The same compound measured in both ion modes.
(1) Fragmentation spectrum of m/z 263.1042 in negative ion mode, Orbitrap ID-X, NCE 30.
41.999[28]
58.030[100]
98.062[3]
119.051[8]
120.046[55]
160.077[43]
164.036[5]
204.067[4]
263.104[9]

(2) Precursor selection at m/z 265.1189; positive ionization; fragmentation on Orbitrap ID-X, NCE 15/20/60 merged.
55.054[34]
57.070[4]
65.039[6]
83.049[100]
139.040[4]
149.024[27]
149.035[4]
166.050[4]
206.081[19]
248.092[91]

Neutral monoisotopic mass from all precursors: 264.1115 from 263.1042 as [M-H]-, 264.1116 from 265.1189 as [M+H]+.
{"formula": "C13H16N2O4", "fragments": "from the [M+H]+ precursor, 248.092 C13H14NO4+, 206.081 C11H12NO3+, 149.024 C8H5O3+, 83.049 C5H7O+, 55.054 C4H7+", "smiles": "CC(C)(CC(N)=O)NC(=O)c1ccc(C(=O)O)cc1", "name": "4-[(1-carbamoyl-2-methylpropan-2-yl)carbamoyl]benzoic acid"}
